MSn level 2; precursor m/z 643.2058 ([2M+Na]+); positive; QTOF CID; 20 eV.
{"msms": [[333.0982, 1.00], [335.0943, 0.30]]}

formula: C15H19ClN2O3
precursor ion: C30H38Cl2N4NaO6+
